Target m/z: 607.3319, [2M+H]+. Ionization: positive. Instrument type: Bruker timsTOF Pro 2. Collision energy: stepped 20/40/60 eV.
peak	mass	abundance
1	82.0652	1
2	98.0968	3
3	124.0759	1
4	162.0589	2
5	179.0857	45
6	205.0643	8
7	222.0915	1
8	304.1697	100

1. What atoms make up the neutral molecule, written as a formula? C13H25N3O3S
2. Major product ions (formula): 205.0643 C7H13N2O3S+
3. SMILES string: C(C1CCN(C(=O)NC2CCC(C)C2)CC1)S(N)(=O)=O
